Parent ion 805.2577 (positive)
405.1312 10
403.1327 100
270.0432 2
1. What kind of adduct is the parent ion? [2M+H]+
2. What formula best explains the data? C20H22N2O5S
3. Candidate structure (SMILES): CCNS(=O)(=O)c1ccc(C(=O)OCC(=O)N2CCCc3ccccc32)cc1
4. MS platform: Bruker timsTOF Pro 2
5. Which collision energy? 20 eV
6. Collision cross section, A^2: 277.2
